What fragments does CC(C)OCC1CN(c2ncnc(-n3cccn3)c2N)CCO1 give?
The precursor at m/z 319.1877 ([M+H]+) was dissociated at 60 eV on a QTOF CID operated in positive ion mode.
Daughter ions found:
187.0739 (100, C8H7N6+), 133.0526 (46, C6H5N4+), 174.0785 (45, C8H8N5+), 172.0627 (45, C8H6N5+), 119.0373 (43, C5H3N4+), 201.0895 (42, C9H9N6+), 106.0411 (38, C5H4N3+), 162.0784 (37, C7H8N5+), 160.0640 (36, C7H6N5+), 159.0660 (32, C8H7N4+), 135.0670 (29, C6H7N4+)
